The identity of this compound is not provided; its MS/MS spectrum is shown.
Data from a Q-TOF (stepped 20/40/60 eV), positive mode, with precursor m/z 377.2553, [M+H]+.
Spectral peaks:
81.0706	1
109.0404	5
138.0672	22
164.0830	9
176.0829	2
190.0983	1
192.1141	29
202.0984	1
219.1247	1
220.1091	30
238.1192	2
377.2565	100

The [M+H]+ assignment implies a neutral mass of 377.2553 - 1.0073 = 376.2480 Da.
Formula: C20H32N4O3, +1.5 ppm, RDBE 7 (one of 25 candidates at 10 ppm).
Which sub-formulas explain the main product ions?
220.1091 C11H14N3O2+, loss of C9H19NO
192.1141 C10H14N3O+, loss of C10H19NO2
164.0830 C8H10N3O+, loss of C12H23NO2
138.0672 C6H8N3O+, loss of C14H25NO2
109.0404 C5H5N2O+, loss of C15H28N2O2
Identified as C(CO)C1(CNC(=O)C2CCN(c3nccc(OC)n3)CC2)CCCCC1 (molecular formula C20H32N4O3).
